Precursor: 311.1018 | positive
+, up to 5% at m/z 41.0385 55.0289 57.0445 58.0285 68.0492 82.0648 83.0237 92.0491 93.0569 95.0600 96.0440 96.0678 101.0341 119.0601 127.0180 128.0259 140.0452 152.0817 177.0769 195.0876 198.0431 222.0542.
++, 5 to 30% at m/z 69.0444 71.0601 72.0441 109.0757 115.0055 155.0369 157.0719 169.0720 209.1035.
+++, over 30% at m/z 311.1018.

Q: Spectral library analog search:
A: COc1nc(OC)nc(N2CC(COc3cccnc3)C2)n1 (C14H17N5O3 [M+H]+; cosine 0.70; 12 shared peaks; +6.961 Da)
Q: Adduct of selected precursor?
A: [M+H]+
Q: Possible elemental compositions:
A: C12H15ClN6O2 (+0.1 ppm), C12H14F4N2O3 (+1.5 ppm), C9H19Cl2F3N4 (+2.1 ppm), C9H15F5N2O4 (-2.2 ppm), C10H14N8O2S (-4.9 ppm); 31 CHNOPSFCl formulas within 5 ppm
Q: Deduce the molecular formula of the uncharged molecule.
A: C12H15ClN6O2
Q: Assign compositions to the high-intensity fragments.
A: 155.0369 C7H8ClN2+; 115.0055 C4H4ClN2+; 69.0444 C3H5N2+
Q: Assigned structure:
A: COc1nc(OC)nc(N2CC(Cn3cc(Cl)cn3)C2)n1
Q: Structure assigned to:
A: 2-{3-[(4-chloro-1H-pyrazol-1-yl)methyl]azetidin-1-yl}-4,6-dimethoxy-1,3,5-triazine
Q: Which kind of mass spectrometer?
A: Orbitrap ID-X
Q: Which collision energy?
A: NCE 20/45/60 merged
